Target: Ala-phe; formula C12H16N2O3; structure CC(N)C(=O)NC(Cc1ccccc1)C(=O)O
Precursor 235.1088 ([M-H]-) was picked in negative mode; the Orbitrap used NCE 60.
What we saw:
147.0447 4 C9H7O2-
91.0548 17 C7H7-
87.0559 100 C3H7N2O-
72.0086 8 C2H2NO2-
71.0246 3 C2H3N2O-
70.0294 16 C3H4NO-
44.0137 10 CH2NO-
41.9981 29 CNO-
